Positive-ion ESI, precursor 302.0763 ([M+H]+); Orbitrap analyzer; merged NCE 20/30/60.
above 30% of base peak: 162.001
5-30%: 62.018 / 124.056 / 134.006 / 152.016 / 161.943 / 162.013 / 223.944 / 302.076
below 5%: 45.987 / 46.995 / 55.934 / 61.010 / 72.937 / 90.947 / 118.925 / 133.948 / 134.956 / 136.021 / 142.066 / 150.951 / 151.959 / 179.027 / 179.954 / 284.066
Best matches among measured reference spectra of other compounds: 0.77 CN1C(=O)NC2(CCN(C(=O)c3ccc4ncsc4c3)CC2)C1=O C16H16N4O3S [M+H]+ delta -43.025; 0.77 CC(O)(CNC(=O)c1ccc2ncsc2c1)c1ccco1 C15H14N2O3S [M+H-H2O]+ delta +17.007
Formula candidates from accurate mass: C15H12FN3OS (+1.7 ppm), C8H20N3O3PS2 (+2.2 ppm), C14H11N3O5 (-2.8 ppm), C10H7F4N7 (-2.9 ppm), C13H14F2NO3P (+3.6 ppm); 19 CHNOPSFCl formulas within 5 ppm
Which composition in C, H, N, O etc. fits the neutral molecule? C15H12FN3OS
Assigned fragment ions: 179.027 C8H7N2OS+; 162.001 C8H4NOS+; 134.006 C7H4NS+; 124.056 C7H7FN+
Key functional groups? amide; benzene ring; pyridine; thiazole; aryl fluoride
Putative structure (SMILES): CC(NC(=O)c1ccc2ncsc2c1)c1ncccc1F
Compound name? N-[(1R)-1-(3-fluoropyridin-2-yl)ethyl]-1,3-benzothiazole-6-carboxamide
